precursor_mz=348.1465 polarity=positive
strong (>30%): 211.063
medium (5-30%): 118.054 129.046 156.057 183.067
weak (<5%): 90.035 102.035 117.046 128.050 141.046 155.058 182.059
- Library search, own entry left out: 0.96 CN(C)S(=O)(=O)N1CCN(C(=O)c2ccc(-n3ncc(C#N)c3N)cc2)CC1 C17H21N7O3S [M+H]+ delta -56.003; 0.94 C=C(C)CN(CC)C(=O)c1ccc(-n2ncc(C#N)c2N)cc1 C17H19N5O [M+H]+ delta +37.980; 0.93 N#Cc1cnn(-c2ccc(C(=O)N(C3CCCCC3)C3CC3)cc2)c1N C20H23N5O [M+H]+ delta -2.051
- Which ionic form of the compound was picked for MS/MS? [M+H]+
- What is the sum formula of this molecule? C19H17N5O2
- Functional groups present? amide, methoxy, nitrile, benzene ring, pyrazole
- Annotation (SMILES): COc1ccc(C)cc1NC(=O)c1ccc(-n2ncc(C#N)c2N)cc1
- Instrument: Bruker timsTOF Pro 2
- Energy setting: stepped 20/40/60 eV
- Collision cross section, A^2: 192.4
